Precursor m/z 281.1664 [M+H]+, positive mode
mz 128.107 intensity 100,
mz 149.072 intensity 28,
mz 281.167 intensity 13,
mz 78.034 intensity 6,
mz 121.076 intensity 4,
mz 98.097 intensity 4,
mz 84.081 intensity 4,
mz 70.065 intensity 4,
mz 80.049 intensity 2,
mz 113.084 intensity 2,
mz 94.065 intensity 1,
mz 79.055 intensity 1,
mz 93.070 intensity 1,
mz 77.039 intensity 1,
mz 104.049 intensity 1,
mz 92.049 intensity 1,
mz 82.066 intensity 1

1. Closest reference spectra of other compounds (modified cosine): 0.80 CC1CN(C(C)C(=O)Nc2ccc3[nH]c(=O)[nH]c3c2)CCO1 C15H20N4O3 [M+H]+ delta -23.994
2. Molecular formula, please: C15H21FN2O2
3. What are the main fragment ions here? 128.107 C7H14NO+, 121.076 C7H9N2+, 78.034 C5H4N+
4. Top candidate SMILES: Cc1ccc(NC(=O)C(C)N2CCOC(C)C2)cc1F
5. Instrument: Bruker timsTOF Pro 2
6. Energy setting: 20/40/60 eV combined
7. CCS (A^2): 169.3
